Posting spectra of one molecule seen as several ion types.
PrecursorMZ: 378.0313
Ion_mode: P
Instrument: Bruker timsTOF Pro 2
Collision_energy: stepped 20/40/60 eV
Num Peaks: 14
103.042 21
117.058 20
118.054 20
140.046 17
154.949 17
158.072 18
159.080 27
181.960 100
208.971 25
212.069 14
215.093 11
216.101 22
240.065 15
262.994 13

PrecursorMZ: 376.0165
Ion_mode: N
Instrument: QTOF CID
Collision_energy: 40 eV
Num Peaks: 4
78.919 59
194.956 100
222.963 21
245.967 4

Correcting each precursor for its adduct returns 377.0240 from 378.0313 as [M+H]+, 377.0238 from 376.0165 as [M-H]-.
1. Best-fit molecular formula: C13H12BrN7O2
2. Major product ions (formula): from the [M+H]+ precursor, 154.949 C6H4Br+; 140.046 C5H6N3O2+
3. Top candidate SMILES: CNC(=O)Cc1noc(Cn2nnc(-c3ccc(Br)cc3)n2)n1
